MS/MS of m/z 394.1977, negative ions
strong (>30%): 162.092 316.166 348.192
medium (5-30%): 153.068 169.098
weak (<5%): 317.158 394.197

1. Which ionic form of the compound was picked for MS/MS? [M+HCOO]-
2. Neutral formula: C18H27N3O4
3. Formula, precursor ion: C19H28N3O6-
4. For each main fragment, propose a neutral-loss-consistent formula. 348.192 C18H26N3O4-, 316.166 C17H22N3O3-, 162.092 C10H12NO-
5. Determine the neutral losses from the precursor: CH2O2 (formic acid from the adduct) to 348.192
6. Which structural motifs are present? lactam; methoxy; urea; benzene ring
7. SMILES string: CCOc1ccc(C(COC)NC(=O)NC2CCC(=O)N(C)C2)cc1
8. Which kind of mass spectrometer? Bruker timsTOF Pro 2
9. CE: 20 eV
10. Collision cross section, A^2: 218.0
